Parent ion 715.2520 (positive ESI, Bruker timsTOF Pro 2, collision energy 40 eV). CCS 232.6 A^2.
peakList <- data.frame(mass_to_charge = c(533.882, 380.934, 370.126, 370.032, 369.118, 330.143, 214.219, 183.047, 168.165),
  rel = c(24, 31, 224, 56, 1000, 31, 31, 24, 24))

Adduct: [2M+Na]+
Formula: C16H18F4N2O2
